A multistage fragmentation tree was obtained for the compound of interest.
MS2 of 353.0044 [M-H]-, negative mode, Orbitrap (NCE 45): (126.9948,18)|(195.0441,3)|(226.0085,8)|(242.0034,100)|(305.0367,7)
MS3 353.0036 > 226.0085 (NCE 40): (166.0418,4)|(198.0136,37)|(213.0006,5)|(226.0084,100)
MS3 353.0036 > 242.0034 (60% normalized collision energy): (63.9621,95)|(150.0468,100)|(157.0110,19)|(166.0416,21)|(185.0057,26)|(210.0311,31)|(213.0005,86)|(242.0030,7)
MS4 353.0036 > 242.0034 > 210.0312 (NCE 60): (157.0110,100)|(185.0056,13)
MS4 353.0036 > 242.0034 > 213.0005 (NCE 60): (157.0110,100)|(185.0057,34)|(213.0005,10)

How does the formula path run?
C19H10ClO3S- -(C6H4ClO)-> C13H6O2S-
C19H10ClO3S- -(C6H4Cl)-> C13H6O3S- -(S)-> C13H6O3-
C19H10ClO3S- -(C6H4Cl)-> C13H6O3S- -(CHO)-> C12H5O2S-
- what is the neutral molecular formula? C19H11ClO3S
- Top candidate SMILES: O=C1C([S+]([O-])c2ccc(Cl)cc2)=C(O)c2cccc3cccc1c23
